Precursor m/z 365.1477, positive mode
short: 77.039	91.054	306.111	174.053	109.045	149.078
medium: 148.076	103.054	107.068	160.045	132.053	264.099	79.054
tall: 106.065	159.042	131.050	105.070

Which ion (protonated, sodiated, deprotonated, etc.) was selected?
[M+H]+
What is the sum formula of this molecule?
C19H19F3N2O2
Index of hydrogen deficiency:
10
2D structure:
CC(=O)NC(CC(=O)NCc1ccc(C(F)(F)F)cc1)c1ccccc1
Instrument:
Bruker timsTOF Pro 2
Collision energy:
40 eV
Collision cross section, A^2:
190.2
